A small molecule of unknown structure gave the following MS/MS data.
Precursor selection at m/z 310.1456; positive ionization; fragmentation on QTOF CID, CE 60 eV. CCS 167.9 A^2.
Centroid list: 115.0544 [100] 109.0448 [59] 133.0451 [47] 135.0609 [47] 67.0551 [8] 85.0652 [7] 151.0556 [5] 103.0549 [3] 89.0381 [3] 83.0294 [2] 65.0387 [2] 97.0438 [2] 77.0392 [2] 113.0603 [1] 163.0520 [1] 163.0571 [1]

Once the [M+H]+ adduct is accounted for, M = 310.1456 - 1.0073 = 309.1383 Da.
Elemental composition C16H20FNO4 (+2.2 ppm, RDBE 7), picked from 29 formulas within 10 ppm.
Reading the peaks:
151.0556 C9H8FO+, loss of C7H13NO3
135.0609 C9H8F+, loss of C7H13NO4
133.0451 C9H6F+, loss of C7H15NO4
115.0544 C9H7+, loss of C7H14FNO4
109.0448 C7H6F+, loss of C9H15NO4; fluorobenzyl
85.0652 C5H9O+, loss of C11H12FNO3
67.0551 C5H7+, loss of C11H14FNO4
Possible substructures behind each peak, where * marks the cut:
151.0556 *C(=O)C(*)Cc1cccc(F)c1
135.0609 *CC(*)Cc1cccc(F)c1
133.0451 *CC(*)Cc1cccc(F)c1
109.0448 *Cc1cccc(F)c1
Taken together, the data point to c1cc(F)cc(CC(CNC(=O)C2CCCOC2)C(=O)O)c1 (C16H20FNO4).
